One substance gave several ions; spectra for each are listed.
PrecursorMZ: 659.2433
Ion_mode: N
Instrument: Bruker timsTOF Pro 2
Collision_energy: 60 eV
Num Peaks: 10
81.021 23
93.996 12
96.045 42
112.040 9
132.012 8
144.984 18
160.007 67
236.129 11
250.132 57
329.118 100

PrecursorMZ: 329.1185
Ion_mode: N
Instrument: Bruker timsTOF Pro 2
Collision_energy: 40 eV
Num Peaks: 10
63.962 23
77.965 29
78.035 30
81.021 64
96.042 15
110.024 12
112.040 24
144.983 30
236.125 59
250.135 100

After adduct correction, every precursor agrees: 330.1253 from 659.2433 as [2M-H]-, 330.1258 from 329.1185 as [M-H]-.
Empirical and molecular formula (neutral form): C14H22N2O5S
What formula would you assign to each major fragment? from the [M-H]- precursor, 144.983 C4H3NO3S-, 112.040 C5H6NO2-, 78.035 C5H4N-, 77.965 NO2S-, 63.962 O2S-
Compound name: 5-(methylsulfamoyl)-N-(2,2,5,5-tetramethyloxolan-3-yl)furan-2-carboxamide
Suggested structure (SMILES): CNS(=O)(=O)c1ccc(C(=O)NC2CC(C)(C)OC2(C)C)o1
